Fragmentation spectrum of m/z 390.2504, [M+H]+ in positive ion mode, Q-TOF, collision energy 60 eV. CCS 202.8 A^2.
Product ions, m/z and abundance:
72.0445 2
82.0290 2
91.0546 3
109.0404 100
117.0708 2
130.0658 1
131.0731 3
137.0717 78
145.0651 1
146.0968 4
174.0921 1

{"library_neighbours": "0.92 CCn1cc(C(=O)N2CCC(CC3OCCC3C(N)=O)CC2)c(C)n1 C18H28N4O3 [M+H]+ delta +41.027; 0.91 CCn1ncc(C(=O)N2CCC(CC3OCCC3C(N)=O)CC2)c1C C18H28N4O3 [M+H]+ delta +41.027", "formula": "C20H31N5O3", "precursor_ion": "C20H32N5O3+", "fragments": "146.0968 C10H12N+, 137.0717 C7H9N2O+, 109.0404 C5H5N2O+", "smiles": "n1c(C)c(C(=O)NCC23CC(C(=O)N(C)C)(C2)C2(CCNCC2)O3)cn1CC"}
